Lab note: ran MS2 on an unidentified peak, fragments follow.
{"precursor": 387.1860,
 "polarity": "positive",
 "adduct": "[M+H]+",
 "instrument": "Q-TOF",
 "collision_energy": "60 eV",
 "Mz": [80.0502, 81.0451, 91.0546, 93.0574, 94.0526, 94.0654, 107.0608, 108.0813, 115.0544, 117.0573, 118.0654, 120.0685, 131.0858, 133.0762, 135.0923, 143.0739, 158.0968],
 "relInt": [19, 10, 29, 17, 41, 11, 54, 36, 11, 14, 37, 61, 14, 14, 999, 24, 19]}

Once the [M+H]+ adduct is accounted for, M = 387.1860 - 1.0073 = 386.1787 Da.
90 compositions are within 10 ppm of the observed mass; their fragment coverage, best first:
C13H26N10S2 +1.0 ppm, 100%
C28H22N2 +1.1 ppm, 100%
C20H23F5N2 +1.5 ppm, 100%
C20H26N4O2S +2.8 ppm, 100%
Candidates C20H26N4O2S and C28H22N2 explain the spectrum equally; C20H26N4O2S is correct (+2.8 ppm, RDBE 10).
Main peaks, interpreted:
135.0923 C8H11N2+, loss of C12H16N2O2S
120.0685 C7H8N2+, loss of C13H19N2O2S
118.0654 C8H8N+, loss of C12H19N3O2S
107.0608 C6H7N2+, loss of C14H20N2O2S
94.0526 C5H6N2+, loss of C15H21N2O2S
Proposed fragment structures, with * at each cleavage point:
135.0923 *Cc1cn2c(n1)CCCC2
120.0685 *c1cn2c(n1)CCCC2
Note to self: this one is CC(C)(C#N)c1ccccc1CN(Cc1cn2c(n1)CCCC2)S(C)(=O)=O, C20H26N4O2S.
